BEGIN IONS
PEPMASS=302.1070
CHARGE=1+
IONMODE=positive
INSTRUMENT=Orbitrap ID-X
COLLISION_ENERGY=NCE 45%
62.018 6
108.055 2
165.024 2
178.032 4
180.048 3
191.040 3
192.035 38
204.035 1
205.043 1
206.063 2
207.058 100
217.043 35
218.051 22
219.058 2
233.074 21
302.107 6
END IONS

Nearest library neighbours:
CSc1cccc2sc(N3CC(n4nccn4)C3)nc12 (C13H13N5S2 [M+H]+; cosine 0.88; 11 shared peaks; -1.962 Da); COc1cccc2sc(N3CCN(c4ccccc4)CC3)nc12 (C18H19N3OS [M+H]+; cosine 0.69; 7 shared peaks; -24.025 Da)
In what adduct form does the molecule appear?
[M+H]+
Composition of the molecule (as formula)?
C14H15N5OS
Compute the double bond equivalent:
10
Which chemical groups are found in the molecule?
methoxy; benzene ring; thiazole
Identify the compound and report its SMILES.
COc1ccc(C)c2sc(N3CC(n4nccn4)C3)nc12
Give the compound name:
4-methoxy-7-methyl-2-[3-(2H-1,2,3-triazol-2-yl)azetidin-1-yl]-1,3-benzothiazole
